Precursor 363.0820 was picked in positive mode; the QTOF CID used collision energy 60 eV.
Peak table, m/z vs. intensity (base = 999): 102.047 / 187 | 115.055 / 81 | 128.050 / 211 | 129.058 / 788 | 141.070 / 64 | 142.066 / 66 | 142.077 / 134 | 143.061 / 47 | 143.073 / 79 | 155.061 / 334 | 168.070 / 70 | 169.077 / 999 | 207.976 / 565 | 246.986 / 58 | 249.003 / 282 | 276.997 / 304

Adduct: [M+H]+
Formula: C16H19BrN4O
Smiles: Cc1nn(-c2ccc(C(=O)N3CCC(N)C3)cc2)c(C)c1Br
